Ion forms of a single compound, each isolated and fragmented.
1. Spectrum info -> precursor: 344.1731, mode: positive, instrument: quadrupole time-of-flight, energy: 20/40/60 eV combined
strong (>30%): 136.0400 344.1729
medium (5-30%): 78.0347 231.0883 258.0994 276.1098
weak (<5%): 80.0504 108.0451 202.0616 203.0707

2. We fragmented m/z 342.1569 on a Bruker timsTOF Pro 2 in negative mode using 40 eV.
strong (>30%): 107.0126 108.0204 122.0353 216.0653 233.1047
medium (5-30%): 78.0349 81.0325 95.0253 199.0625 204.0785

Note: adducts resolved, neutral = 343.1658 from 344.1731 as [M+H]+; 343.1642 from 342.1569 as [M-H]-.
1. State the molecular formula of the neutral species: C17H21N5O3
2. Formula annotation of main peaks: from the [M-H]- precursor, 233.1047 C11H13N4O2-; 122.0353 C5H4N3O-; 108.0204 C4H2N3O-; 107.0126 C6H3O2-; 78.0349 C5H4N-
3. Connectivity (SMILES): COc1ncccc1C(=O)Nc1cnn(CC(=O)NC2CCCC2)c1
